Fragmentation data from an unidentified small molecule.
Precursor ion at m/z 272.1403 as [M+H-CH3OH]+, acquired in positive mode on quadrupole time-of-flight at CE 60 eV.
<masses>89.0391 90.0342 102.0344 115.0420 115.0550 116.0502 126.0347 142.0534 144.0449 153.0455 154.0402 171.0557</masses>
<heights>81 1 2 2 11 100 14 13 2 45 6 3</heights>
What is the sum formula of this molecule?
C16H21N3O3
Candidate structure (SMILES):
COc1cc(CN2CCOC(c3nnc(C)o3)C2)ccc1C
Which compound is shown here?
4-[(3-methoxy-4-methylphenyl)methyl]-2-(5-methyl-1,3,4-oxadiazol-2-yl)morpholine
